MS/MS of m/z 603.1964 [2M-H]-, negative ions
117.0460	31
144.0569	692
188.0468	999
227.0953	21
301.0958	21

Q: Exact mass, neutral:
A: 302.1015
Q: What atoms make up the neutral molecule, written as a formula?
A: C14H14N4O4
Q: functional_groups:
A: carboxylic acid; amide; benzene ring; morpholine
Q: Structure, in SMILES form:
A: O=C(O)C1COCCN1C(=O)c1ccc(-n2cncn2)cc1
Q: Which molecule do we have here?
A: 4-[4-(1H-1,2,4-triazol-1-yl)benzoyl]morpholine-3-carboxylic acid
Q: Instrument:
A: Bruker timsTOF Pro 2
Q: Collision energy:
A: 60 eV
Q: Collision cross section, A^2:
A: 231.6
